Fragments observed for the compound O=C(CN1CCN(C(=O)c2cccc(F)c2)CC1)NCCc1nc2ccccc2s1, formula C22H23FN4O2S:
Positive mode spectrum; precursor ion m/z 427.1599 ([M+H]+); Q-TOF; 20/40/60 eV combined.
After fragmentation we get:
minor, 0-5%: 98.0844
intermediate, 5-30%: 95.0297 99.0921 109.0110 164.0352 166.0668 192.0822 266.1302
dominant, 30-100%: 123.0246 162.0379 221.1092 427.1610
Ion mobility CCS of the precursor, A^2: 204.0
